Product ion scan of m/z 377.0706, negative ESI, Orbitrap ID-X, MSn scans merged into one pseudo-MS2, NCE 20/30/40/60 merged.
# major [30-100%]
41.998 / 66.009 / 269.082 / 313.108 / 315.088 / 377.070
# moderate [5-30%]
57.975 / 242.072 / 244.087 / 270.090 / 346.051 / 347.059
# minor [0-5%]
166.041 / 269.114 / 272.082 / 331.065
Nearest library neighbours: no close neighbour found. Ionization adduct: [M+HCOO]-. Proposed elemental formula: C18H12N4OS. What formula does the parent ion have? C19H13N4O3S-. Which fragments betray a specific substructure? 41.998 = cyanate. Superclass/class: Organoheterocyclic compounds > Pteridines and derivatives. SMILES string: O=c1[nH]c(=S)[nH]c2nc(-c3ccccc3)c(-c3ccccc3)nc12. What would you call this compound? SCR7 pyrazine.
